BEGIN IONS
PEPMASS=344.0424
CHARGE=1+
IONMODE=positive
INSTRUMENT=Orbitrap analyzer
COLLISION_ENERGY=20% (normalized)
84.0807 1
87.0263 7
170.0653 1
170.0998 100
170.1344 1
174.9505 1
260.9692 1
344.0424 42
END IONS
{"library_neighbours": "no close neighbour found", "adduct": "[M+H]+", "neutral_mass": "343.0354", "formula": "C13H18BrN3OS", "smiles": "c1nc(OC2CCN(C3CCSC3)CC2)ncc1Br", "name": "5-bromo-2-{[1-(thiolan-3-yl)piperidin-4-yl]oxy}pyrimidine"}
